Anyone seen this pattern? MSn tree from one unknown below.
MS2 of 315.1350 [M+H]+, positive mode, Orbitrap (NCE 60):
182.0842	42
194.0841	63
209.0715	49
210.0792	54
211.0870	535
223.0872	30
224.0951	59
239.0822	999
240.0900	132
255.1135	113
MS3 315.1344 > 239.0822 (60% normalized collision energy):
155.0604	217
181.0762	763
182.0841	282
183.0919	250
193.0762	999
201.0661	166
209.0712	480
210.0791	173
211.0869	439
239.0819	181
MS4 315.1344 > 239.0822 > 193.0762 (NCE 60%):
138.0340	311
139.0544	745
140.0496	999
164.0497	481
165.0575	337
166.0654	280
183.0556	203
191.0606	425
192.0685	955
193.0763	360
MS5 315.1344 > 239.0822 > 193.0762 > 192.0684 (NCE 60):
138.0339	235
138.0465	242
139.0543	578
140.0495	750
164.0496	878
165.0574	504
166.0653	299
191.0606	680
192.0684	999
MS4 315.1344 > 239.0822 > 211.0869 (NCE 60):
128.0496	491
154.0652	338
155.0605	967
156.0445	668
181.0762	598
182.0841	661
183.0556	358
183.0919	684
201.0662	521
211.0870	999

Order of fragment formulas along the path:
C17H19N2O4+ -(C3H8O2)-> C14H11N2O2+ -(CH2O2)-> C13H9N2+ -(H)-> C13H8N2+
C17H19N2O4+ -(C3H8O2)-> C14H11N2O2+ -(CO)-> C13H11N2O+
Chemical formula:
C17H18N2O4
Class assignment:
Indoles and derivatives / Pyridoindoles
So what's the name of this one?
DMCM
Structure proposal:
CCc1c(C(=O)OC)ncc2[nH]c3cc(OC)c(OC)cc3c12
